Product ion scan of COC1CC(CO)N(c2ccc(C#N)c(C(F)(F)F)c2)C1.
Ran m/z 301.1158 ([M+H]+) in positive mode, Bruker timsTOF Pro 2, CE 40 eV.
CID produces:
142.053 24 C9H6N2+
191.042 100 C10H5F2N2+
197.032 22 C9H4F3N2+
199.048 21 C9H6F3N2+
211.051 35
218.065 23 C12H8F2N2+
236.055 15 C12H7F3N2+
251.080 43 C13H10F3N2+
Collision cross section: 166.8
